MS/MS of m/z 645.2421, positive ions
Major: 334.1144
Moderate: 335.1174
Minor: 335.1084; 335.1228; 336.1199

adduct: [2M+Na]+
formula: C17H17N3O3
instrument: Bruker timsTOF Pro 2
collision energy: stepped 20/40/60 eV
ccs: 266.7
